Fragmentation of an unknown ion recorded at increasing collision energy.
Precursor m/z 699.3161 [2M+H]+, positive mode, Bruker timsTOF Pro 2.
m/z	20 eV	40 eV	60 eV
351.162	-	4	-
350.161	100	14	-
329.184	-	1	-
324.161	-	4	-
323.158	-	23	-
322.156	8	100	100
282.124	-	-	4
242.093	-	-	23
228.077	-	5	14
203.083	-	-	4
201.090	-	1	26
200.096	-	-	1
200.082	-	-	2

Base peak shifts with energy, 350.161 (C19H20N5O2+) first, then 322.156 (C19H20N3O2+) at the top of the ramp.
Fragments: 350.161 C19H20N5O2+; 322.156 C19H20N3O2+; 242.093 C13H12N3O2+; 228.077 C12H10N3O2+
Formula: C19H19N5O2
Smiles: C#CCCC1(CCC(=O)Nc2ccc3nc4n(c(=O)c3c2)CCC4)N=N1
